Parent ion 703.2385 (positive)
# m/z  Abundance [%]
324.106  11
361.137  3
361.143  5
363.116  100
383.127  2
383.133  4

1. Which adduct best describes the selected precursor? [2M+Na]+
2. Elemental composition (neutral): C16H21FN2O3S
3. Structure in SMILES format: COc1ccc(F)cc1CSCC(=O)N1CCCCC1C(N)=O
4. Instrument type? Bruker timsTOF Pro 2
5. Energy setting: stepped 20/40/60 eV
6. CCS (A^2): 237.3
